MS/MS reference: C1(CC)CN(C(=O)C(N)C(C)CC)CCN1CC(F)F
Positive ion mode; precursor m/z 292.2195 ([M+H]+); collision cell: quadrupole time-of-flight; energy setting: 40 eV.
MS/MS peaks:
{"ions": [[179.1356, 100, "C8H17F2N2+"], [137.0900, 15, "C5H11F2N2+"], [108.0623, 82, "C4H8F2N+"], [98.0965, 16, "C6H12N+"], [88.0557, 15, "C4H7FN+"], [86.0965, 91, "C5H12N+"], [72.0809, 17, "C4H10N+"], [69.0697, 13, "C5H9+"]]}
